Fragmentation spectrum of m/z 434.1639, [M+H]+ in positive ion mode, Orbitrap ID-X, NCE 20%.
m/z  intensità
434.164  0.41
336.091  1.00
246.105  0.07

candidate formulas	C21H25FN3O4P (-0.1 ppm), C12H23ClF3N9O3 (+0.4 ppm), C23H23N5O2S (-1.4 ppm), C24H24N3O3P (+2.5 ppm), C19H25F2NO8 (+4.2 ppm); 87 CHNOPSFCl formulas within 5 ppm
formula	C23H23N5O2S
fragments	336.091 C17H14N5OS+; 246.105 C13H16N3S+
smiles	CC(C)(C)CC(=O)Nc1cc(-c2cccs2)nn1-c1nc(=O)cc(-c2ccccc2)[nH]1
